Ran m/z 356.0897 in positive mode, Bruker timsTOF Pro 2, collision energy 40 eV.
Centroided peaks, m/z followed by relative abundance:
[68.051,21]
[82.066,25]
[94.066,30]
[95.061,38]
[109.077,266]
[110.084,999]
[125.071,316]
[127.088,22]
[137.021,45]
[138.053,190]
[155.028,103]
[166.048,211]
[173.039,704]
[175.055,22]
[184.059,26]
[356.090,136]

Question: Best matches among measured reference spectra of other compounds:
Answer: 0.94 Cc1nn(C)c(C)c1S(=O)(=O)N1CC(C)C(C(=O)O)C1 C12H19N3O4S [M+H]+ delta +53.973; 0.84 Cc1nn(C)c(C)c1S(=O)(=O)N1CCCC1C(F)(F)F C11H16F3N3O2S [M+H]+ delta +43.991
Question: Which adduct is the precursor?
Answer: [M+H]+
Question: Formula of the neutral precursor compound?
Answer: C12H16F3N3O4S
Question: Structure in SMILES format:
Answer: n1(C)nc(C)c(S(=O)(=O)N2CC(C(=O)O)C(C(F)(F)F)C2)c1C
